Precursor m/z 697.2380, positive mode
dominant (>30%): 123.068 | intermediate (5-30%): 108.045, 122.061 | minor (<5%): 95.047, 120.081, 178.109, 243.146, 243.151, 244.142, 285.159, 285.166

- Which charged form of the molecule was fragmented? [2M+H]+
- Monoisotopic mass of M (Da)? 348.1144
- Neutral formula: C17H20N2O4S
- What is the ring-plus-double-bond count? 9
- Which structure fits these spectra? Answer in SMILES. COc1ccc(NS(=O)(=O)c2c(C)cc(NC(C)=O)cc2C)cc1
- Instrument: Bruker timsTOF Pro 2
- Energy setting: 60 eV
- CCS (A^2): 256.4
